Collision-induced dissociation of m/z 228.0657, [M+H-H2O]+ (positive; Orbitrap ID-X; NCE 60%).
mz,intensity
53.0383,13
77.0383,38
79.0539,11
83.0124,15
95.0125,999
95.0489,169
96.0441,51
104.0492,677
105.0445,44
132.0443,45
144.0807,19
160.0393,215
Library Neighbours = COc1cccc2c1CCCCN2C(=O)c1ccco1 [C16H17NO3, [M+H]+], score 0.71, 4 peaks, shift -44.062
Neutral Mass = 245.0688
Formula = C13H11NO4
Fragments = 160.0393 C9H6NO2+, 132.0443 C8H6NO+, 104.0492 C7H6N+, 95.0489 C6H7O+, 95.0125 C5H3O2+
Diagnostic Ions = 77.0383 = phenyl
Name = 2-(furan-2-amido)-3-methylbenzoic acid
Smiles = Cc1cccc(C(=O)O)c1NC(=O)c1ccco1
